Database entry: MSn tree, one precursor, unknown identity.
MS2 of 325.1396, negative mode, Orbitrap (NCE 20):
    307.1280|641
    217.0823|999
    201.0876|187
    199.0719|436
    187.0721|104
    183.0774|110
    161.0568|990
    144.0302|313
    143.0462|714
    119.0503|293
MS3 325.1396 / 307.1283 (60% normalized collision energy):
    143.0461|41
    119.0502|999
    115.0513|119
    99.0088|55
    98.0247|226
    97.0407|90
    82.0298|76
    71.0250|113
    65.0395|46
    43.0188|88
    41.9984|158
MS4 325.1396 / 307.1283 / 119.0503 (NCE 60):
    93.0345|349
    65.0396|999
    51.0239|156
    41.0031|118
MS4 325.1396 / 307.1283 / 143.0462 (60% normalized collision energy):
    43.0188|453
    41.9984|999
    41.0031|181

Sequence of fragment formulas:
C15H21N2O6-, minus H2O gives C15H19N2O5-, minus C7H12N2O4 gives C8H7O-
C15H21N2O6-, minus H2O gives C15H19N2O5-, minus C10H12O2 gives C5H7N2O3-
1. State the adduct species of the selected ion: [M-H]-
2. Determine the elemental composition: C15H22N2O6
3. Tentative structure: O=C1C=CCC2CC12C(O)C(C)NC(=O)C(N)CC(O)C(=O)O
